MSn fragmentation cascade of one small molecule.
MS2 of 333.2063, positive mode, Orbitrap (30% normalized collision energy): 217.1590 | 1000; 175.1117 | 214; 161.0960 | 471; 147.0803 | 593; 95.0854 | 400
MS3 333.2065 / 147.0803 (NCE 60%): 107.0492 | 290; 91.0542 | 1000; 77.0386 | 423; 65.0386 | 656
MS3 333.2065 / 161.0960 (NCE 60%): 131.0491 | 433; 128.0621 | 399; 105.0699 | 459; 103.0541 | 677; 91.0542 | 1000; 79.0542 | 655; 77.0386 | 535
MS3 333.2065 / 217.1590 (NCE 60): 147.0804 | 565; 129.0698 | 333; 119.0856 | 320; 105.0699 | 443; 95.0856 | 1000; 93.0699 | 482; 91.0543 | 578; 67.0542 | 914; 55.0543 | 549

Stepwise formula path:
C20H29O4+, minus C10H18O3 gives C10H11O+
C20H29O4+, minus C9H16O3 gives C11H13O+
C20H29O4+, minus C5H8O3 gives C15H21O+
Question: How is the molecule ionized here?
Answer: [M+H]+
Question: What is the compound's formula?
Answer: C20H28O4
Question: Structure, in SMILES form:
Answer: CC(=CCO)C(=O)OC1CCC2=CC(=O)C(=C(C)C)CC2(C)C1C
